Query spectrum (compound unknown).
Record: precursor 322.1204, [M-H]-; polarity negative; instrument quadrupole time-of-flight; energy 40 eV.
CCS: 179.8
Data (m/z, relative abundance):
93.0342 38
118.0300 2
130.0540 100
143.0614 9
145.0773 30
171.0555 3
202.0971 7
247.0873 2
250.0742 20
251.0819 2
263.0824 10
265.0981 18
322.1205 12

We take [M-H]-, so the intact neutral weighs 322.1204 + 1.0073 = 323.1277 Da.
We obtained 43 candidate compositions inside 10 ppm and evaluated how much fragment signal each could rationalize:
C11H17N9OS 0.0 ppm, 100%
C18H17N3O3 +2.1 ppm, 100%
C13H18ClN7O +4.8 ppm, 100%
Tie-break: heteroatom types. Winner C18H17N3O3 (+2.1 ppm, RDBE 12); runner-up C11H17N9OS needs more element kinds.
Assign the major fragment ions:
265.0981 C16H13N2O2-, loss of C2H3NO
263.0824 C16H11N2O2-, loss of C2H5NO
250.0742 C15H10N2O2-, loss of C3H6NO
145.0773 C9H9N2-, loss of C9H7NO3
143.0614 C9H7N2-, loss of C9H9NO3
130.0540 C8H6N2-, loss of C10H10NO3
93.0342 C6H5O-, loss of C12H11N3O2
Fragments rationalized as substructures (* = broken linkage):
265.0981 *Cn1ccc2ccc(NC(=O)c3ccccc3O)cc21
263.0824 *Cn1ccc2ccc(NC(=O)c3ccccc3O)cc21
250.0742 *n1ccc2ccc(NC(=O)c3ccccc3O)cc21
145.0773 *Cn1ccc2ccc(N*)cc21
Name: 2-hydroxy-N-{1-[(methylcarbamoyl)methyl]-1H-indol-6-yl}benzamide; Formula: C18H17N3O3; SMILES: CNC(=O)Cn1ccc2ccc(NC(=O)c3ccccc3O)cc21
